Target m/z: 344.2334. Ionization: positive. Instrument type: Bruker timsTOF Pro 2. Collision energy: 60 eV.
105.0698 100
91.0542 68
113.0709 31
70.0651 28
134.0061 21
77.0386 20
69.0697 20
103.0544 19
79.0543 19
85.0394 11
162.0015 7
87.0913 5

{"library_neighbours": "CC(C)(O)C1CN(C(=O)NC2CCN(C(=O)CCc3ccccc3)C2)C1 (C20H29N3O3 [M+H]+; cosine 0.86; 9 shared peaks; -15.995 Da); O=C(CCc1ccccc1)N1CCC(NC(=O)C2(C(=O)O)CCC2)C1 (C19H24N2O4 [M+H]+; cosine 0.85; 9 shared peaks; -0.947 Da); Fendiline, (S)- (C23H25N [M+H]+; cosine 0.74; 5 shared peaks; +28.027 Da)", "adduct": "[M+H]+", "neutral_mass": "343.2260", "formula": "C20H29N3O2", "precursor_ion": "C20H30N3O2+", "diagnostic_ions": "91.0542 = benzyl/tropylium; 77.0386 = phenyl; 70.0651 = pyrrolinium (proline/pyrrolidine immonium)", "smiles": "C1C(NC(=O)N(C)CC2CCC2)CCN1C(=O)CCc1ccccc1"}
